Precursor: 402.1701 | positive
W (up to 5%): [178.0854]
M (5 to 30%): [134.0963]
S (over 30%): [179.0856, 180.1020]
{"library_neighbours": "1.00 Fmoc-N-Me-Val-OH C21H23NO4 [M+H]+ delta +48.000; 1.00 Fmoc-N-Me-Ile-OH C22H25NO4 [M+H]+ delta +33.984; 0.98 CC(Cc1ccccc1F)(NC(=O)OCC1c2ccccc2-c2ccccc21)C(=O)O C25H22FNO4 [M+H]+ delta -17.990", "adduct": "[M+H]+", "candidate_formulas": "C25H23NO4 (+0.3 ppm), C13H26F2N5O5P (-2.8 ppm), C11H25F5N5O3P (+3.3 ppm); 56 CHNOPSFCl formulas within 5 ppm", "formula": "C25H23NO4", "fragments": "180.1020 C10H14NO2+, 179.0856 C14H11+, 134.0963 C9H12N+", "rdbe": "15", "groups": "carboxylic acid, carbamate, benzene ring", "smiles": "CN(C(=O)OCC1c2ccccc2-c2ccccc21)C(Cc1ccccc1)C(=O)O", "instrument": "Orbitrap ID-X", "collision_energy": "NCE 20%"}
